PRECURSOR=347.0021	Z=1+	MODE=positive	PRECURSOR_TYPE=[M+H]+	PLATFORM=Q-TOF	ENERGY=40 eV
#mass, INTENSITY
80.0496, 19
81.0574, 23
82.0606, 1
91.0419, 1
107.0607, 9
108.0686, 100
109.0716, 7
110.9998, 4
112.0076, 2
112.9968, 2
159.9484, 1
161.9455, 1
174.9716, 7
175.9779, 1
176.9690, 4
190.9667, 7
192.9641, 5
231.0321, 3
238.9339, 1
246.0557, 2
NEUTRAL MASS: 345.9946
FORMULA: C13H12Cl2N2O3S
FRAGMENTS: 174.9716 C7H5Cl2O+, 110.9998 C6H4Cl+, 108.0686 C6H8N2+, 107.0607 C6H7N2+, 80.0496 C5H6N+
SMILES: COc1cc(Cl)c(S(=O)(=O)Nc2cccc(C)n2)cc1Cl
NAME: 2,5-dichloro-4-methoxy-N-(6-methylpyridin-2-yl)benzene-1-sulfonamide
